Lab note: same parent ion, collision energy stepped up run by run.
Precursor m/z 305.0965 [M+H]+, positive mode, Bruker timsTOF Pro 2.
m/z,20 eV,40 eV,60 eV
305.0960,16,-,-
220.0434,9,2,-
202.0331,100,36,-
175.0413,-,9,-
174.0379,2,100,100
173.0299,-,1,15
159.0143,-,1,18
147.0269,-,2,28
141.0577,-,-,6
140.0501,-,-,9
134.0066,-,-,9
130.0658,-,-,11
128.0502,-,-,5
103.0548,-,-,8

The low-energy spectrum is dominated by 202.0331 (C11H8NOS+), the high-energy spectrum by 174.0379 (C10H8NS+).
Main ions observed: 202.0331 C11H8NOS+, 174.0379 C10H8NS+, 173.0299 C10H7NS+, 159.0143 C9H5NS+, 130.0658 C9H8N+. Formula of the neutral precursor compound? C15H16N2O3S. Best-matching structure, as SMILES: Cc1csc(-c2cccc(C(=O)NCCCC(=O)O)c2)n1. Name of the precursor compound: 4-{[3-(4-methyl-1,3-thiazol-2-yl)phenyl]formamido}butanoic acid.
